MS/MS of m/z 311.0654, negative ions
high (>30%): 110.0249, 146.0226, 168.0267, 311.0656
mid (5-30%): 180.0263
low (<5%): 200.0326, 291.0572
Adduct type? [M-H]-. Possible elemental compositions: C14H11F3N2O3 (+1.6 ppm), C17H13FN2OS (-1.9 ppm), C11H18ClFN2O3S (+5.1 ppm), C6H16ClF3N6OS (-6.5 ppm); 73 CHNOPSFCl formulas within 10 ppm. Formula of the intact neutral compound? C14H11F3N2O3. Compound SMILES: O=C(CCNC(=O)c1ccco1)Nc1ccc(F)c(F)c1F. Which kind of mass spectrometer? Bruker timsTOF Pro 2. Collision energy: 20 eV. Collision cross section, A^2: 164.8.
